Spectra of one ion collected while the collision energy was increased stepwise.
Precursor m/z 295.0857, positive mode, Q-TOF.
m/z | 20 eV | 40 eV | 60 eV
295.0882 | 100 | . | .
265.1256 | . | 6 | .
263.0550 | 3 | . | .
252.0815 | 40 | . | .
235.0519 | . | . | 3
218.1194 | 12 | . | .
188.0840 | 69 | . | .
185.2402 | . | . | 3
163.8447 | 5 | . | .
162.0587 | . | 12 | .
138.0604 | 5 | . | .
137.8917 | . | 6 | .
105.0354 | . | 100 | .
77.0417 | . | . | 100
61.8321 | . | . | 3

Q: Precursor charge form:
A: [M+H]+
Q: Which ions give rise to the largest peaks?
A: 252.0815 C11H14N3O2S+, 218.1194 C11H14N4O+
Q: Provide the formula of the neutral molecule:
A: C12H14N4O3S
Q: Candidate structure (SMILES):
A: O=S1(=O)CCN(c2noc(-c3ccccc3)n2)CCN1
